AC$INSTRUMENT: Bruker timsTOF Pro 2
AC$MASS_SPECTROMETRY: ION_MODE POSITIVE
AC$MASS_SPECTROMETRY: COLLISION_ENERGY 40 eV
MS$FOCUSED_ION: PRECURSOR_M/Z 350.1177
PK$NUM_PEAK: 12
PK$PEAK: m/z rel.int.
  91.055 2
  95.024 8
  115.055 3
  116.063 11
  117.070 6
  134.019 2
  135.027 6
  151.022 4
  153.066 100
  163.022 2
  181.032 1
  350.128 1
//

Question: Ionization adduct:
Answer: [M+H]+
Question: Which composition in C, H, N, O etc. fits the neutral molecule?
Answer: C16H19N3O4S
Question: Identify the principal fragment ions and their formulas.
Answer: 153.066 C7H9N2O2+, 116.063 C9H8+, 95.024 C4H3N2O+
Question: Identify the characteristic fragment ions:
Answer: 91.055 = benzyl/tropylium
Question: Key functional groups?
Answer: amide; sulfone; methoxy; benzene ring; pyrazole
Question: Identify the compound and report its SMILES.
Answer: COCCn1ccc(C(=O)NC2CCS(=O)(=O)c3ccccc32)n1
